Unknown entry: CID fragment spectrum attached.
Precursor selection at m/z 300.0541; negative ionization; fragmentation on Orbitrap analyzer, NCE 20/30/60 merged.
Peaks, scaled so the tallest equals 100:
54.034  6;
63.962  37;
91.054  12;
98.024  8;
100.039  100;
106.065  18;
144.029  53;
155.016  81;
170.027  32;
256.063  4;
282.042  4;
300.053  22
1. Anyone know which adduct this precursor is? [M-H]-
2. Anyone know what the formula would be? C12H15NO6S
3. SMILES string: c1(S(=O)(=O)NC(CCC(=O)O)C(=O)O)ccc(C)cc1
